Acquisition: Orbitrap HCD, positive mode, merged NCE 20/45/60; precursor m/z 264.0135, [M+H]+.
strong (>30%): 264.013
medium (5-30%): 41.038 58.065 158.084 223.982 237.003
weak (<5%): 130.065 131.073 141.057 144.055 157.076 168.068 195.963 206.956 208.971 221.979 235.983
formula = C11H10BrN3
fragments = 223.982 C8H7BrN3+, 208.971 C8H6BrN2+, 206.956 C8H4BrN2+, 168.068 C11H8N2+, 144.055 C8H6N3+, 58.065 C3H8N+, 41.038 C3H5+
class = Diazanaphthalenes / Benzodiazines
name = SMER28
smiles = C=CCNc1ncnc2ccc(Br)cc12
